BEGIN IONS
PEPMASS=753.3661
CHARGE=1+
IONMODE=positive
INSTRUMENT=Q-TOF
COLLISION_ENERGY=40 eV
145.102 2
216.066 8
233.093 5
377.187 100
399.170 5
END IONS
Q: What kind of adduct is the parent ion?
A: [2M+H]+
Q: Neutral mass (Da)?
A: 376.1787
Q: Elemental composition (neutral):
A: C23H24N2O3
Q: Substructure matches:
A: amide; imide; benzene ring
Q: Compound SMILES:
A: O=C(NCC1(c2ccccc2)CCC1)c1ccc(CN2C(=O)CCC2=O)cc1
